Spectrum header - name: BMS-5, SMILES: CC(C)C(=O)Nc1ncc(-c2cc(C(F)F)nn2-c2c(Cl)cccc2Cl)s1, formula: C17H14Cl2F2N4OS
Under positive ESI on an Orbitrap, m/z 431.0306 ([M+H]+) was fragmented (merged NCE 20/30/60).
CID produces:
41.0386:0.067 43.0542:0.074 263.9923:0.040 283.9988:0.250 298.9613:0.096 340.9830:0.056 360.9886:1.000 431.0308:0.285
